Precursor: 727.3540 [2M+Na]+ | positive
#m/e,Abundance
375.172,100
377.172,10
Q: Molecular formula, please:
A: C18H28N2O3S
Q: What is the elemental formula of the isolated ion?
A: C36H56N4NaO6S2+
Q: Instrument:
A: Bruker timsTOF Pro 2
Q: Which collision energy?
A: 60 eV
Q: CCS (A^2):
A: 269.7
